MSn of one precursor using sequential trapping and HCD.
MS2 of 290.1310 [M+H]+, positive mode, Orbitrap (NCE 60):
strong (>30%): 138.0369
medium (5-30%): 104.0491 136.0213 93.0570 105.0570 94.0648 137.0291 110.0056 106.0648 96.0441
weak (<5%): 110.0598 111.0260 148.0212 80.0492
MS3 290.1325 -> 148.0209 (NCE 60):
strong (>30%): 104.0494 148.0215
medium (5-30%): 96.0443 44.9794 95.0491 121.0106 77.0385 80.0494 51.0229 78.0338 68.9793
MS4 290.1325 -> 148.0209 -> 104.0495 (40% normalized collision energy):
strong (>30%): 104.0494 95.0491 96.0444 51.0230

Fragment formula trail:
C15H20N3OS+ -(C7H14N2O)-> C8H6NS+ -(CS)-> C7H6N+
Formula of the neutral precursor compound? C15H19N3OS. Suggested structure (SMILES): CCSc1cccnc1C(=O)N1CCC(C)(C#N)CC1.
